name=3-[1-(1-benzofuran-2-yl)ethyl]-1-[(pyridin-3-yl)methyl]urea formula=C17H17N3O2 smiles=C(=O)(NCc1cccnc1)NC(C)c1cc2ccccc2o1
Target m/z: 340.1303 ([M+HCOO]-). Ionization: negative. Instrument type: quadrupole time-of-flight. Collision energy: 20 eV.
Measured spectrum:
# Peak m/z;norm. int.;label
294.1248;100;C17H16N3O2-
160.0762;43;C10H10NO-
188.0827;42;
251.1172;11;
96.0326;2;
186.0561;2;C11H8NO2-
Ion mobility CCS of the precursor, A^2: 254.8
